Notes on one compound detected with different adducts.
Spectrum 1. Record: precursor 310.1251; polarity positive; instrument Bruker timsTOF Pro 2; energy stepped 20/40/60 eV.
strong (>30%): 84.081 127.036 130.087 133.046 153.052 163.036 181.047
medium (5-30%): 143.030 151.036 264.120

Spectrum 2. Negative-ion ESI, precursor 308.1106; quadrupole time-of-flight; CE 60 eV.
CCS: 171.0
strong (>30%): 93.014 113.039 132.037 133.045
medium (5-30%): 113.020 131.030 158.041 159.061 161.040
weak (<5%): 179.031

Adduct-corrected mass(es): 309.1178 from 310.1251 as [M+H]+; 309.1179 from 308.1106 as [M-H]-.
1. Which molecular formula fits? C16H17F2NO3
2. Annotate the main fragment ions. from the [M+H]+ precursor, 181.047 C10H7F2O+, 163.036 C10H5F2+, 153.052 C9H7F2+, 130.087 C6H12NO2+, 84.081 C5H10N+
3. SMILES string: O=C(O)C1CCCCN1C(=O)C1CC1c1ccc(F)cc1F
4. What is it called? (2R)-1-[2-(2,4-difluorophenyl)cyclopropanecarbonyl]piperidine-2-carboxylic acid
